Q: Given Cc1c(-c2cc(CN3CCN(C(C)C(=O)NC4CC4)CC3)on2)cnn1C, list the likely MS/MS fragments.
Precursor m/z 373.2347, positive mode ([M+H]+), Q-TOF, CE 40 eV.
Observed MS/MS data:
82.0653/0.10 C5H8N+;97.0765/0.12 C5H9N2+;98.0841/0.61 C5H10N2+;111.0915/0.06 C6H11N2+;113.1077/0.11 C6H13N2+;125.1078/1.00 C7H13N2+;148.0881/0.09 C8H10N3+;153.1030/0.06 C8H13N2O+;176.0827/0.21 C9H10N3O+;210.1611/0.31 C11H20N3O+;219.1249/0.06 C11H15N4O+;288.1833/0.32 C15H22N5O+
CCS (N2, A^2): 200.9
